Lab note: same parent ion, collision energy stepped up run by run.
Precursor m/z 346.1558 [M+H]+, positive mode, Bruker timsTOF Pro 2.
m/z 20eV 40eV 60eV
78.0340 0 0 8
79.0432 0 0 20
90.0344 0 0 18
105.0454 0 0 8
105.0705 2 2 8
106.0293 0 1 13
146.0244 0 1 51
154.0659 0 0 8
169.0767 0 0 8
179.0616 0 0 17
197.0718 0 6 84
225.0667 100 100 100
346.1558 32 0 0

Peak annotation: 225.0667 C13H9N2O2+, 197.0718 C12H9N2O+, 179.0616 C12H7N2+, 146.0244 C8H4NO2+, 106.0293 C6H4NO+, 90.0344 C6H4N+, 79.0432 C5H5N+. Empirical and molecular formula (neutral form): C21H19N3O2. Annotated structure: CC(NC(=O)c1ccccc1NC(=O)c1ccncc1)c1ccccc1.
